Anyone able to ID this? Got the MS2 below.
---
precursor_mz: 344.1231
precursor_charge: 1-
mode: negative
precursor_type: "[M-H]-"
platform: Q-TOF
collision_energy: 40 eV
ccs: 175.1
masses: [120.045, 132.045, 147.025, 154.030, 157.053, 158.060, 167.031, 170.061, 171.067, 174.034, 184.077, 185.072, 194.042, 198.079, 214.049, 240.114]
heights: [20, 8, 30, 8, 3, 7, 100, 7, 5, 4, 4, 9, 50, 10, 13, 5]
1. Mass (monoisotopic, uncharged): 345.1300
2. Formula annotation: C15H18F3N3O3
3. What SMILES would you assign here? O=C(O)c1cccc(C(=O)NCC(N2CCNCC2)C(F)(F)F)c1
